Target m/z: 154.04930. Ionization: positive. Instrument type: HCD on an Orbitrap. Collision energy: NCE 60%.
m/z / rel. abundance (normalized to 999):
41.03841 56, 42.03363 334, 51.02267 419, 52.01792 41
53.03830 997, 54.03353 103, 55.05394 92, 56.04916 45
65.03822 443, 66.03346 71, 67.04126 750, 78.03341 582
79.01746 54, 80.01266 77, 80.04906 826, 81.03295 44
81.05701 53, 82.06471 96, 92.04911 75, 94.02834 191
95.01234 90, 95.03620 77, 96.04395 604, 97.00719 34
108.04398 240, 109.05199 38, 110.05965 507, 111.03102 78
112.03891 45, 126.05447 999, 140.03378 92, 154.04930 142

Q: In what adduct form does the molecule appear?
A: [M+H]+
Q: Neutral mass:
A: 153.0426
Q: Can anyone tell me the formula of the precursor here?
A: C7H8NO3+
Q: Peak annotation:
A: 126.05447 C6H8NO2+; 110.05965 C6H8NO+; 108.04398 C6H6NO+; 96.04395 C5H6NO+; 94.02834 C5H4NO+; 80.04906 C5H6N+; 78.03341 C5H4N+; 67.04126 C4H5N+
Q: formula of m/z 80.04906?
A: C5H6N+
Q: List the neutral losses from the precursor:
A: CO (carbon monoxide) to 126.05447, CO2 (carbon dioxide) to 110.05965, CH2O2 (formic acid (or H2O + CO)) to 108.04398
Q: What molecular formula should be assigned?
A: C7H7NO3
Q: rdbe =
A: 5
Q: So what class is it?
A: Pyridines and derivatives / Pyridinecarboxylic acids and derivatives
Q: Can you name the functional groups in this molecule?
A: carboxylic acid, pyridine
Q: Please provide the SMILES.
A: Cn1cc(C(=O)O)ccc1=O
